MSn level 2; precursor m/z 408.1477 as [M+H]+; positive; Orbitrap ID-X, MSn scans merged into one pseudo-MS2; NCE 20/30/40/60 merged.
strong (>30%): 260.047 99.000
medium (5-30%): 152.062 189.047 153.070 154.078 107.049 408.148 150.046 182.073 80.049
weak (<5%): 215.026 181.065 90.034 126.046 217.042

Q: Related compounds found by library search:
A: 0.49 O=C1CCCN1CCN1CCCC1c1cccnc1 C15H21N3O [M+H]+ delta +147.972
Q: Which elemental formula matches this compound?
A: C23H22ClN3O2
Q: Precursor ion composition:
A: C23H23ClN3O2+
Q: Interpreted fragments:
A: 260.047 C14H11ClNO2+; 189.047 C12H10Cl+; 99.000 C5H4Cl+
Q: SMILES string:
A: NC(=O)c1ccc(Oc2ccc(CN3CCCC3c3cccnc3)cc2)c(Cl)c1
